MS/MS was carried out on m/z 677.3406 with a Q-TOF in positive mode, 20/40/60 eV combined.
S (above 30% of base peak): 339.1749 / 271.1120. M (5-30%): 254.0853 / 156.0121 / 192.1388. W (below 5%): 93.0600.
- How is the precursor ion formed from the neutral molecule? [2M+H]+
- What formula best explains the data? C17H26N2O3S
- Can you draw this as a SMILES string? CCC(CC)C(=O)Nc1ccc(S(=O)(=O)NC2CCCC2)cc1
- Name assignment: N-[4-(cyclopentylsulfamoyl)phenyl]-2-ethylbutanamide
